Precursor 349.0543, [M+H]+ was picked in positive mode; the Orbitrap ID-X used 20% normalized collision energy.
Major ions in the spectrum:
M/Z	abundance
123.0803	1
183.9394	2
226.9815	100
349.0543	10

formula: C16H17BrN2O2
name: 5-bromo-N-[2-(3,4-dimethylphenoxy)ethyl]nicotinamide
smiles: Cc1ccc(OCCNC(=O)c2cncc(Br)c2)cc1C
